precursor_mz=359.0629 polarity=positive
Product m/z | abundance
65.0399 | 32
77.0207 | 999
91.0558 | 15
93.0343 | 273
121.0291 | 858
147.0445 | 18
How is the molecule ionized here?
[M+H]+
Exact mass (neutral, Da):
358.0547
State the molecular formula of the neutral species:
C13H12F2N4O4S
Present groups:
amide, sulfone, benzene ring
Translate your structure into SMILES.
C1(Oc2ccc(C(=O)Nc3nnc(S(C)(=O)=O)[nH]3)cc2)CC1(F)F
Which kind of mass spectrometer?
Bruker timsTOF Pro 2
CE:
60 eV
